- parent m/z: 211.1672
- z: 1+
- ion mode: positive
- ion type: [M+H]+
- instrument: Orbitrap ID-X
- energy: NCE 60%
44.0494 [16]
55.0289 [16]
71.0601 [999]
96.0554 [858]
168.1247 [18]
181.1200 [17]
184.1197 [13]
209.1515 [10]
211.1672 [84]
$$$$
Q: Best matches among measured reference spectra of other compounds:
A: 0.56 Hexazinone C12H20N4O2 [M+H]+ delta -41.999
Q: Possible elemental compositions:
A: C11H21F3 (+1.8 ppm), C6H19FN6O (-2.4 ppm), C9H18N6 (+3.0 ppm)
Q: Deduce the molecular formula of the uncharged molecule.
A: C9H18N6
Q: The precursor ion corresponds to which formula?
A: C9H19N6+
Q: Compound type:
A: Organic nitrogen compounds > Organonitrogen compounds > Amines
Q: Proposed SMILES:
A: CN(C)c1nc(N(C)C)nc(N(C)C)n1
Q: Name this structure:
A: altretamine
